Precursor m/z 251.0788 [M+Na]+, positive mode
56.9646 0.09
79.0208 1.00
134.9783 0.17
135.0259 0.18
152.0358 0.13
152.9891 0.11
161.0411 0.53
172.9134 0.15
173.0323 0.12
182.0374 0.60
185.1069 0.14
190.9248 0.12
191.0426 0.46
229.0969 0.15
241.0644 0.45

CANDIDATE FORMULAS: C13H12N2O2 (-1.3 ppm), C8H13ClN6 (+2.4 ppm), C5H14ClFN6O (-2.6 ppm), C6H12N8S (-4.3 ppm), C8H12F4N2O (+4.4 ppm); 6 CHNOPSFCl formulas within 5 ppm
FORMULA: C13H12N2O2
FRAGMENTS: 173.0323 C7H6N2NaO2+
SMILES: c12c(C(=O)O)nn(-c3ccccc3)c1CCC2
INSTRUMENT: Orbitrap ID-X
COLLISION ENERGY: 30% (normalized)
